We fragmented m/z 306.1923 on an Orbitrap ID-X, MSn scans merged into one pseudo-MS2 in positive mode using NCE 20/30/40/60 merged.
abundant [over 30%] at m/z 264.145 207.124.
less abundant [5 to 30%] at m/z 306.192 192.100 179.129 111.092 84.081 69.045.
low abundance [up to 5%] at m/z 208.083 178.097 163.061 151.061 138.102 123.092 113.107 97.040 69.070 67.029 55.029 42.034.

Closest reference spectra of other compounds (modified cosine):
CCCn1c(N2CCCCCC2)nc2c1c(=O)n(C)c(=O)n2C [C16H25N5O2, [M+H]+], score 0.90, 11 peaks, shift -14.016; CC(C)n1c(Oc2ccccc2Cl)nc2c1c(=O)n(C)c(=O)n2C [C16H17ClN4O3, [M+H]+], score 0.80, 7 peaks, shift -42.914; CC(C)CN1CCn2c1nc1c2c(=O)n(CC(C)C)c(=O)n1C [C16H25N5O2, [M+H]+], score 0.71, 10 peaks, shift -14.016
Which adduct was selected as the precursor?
[M+H]+
Formulas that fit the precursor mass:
C15H23N5O2 (-0.5 ppm), C15H31NOS2 (+1.0 ppm), C10H24ClN9 (+2.3 ppm), C10H23F4N5O (+3.8 ppm); 6 CHNOPSFCl formulas within 5 ppm
Elemental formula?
C15H23N5O2
Hallmark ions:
84.081 = tetrahydropyridinium (piperidine type)
Substructures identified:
piperidine; imidazole; pyrimidine
2D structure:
CC(C)n1c(N2CCCCC2)nc2c1c(=O)n(C)c(=O)n2C
